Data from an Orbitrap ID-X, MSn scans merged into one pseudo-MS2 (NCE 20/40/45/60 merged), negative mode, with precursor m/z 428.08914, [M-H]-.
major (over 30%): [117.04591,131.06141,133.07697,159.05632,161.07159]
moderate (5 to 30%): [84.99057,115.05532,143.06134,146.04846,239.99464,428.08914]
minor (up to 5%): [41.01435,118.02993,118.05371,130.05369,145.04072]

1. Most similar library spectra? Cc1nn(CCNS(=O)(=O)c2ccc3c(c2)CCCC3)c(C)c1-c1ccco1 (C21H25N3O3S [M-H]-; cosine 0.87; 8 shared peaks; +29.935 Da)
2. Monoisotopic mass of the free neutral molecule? 429.0970
3. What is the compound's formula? C18H18F3N3O4S
4. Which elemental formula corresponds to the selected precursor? C18H17F3N3O4S-
5. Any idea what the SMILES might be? Cc1nn(CCNS(=O)(=O)c2ccc(OC(F)(F)F)cc2)c(C)c1-c1ccco1
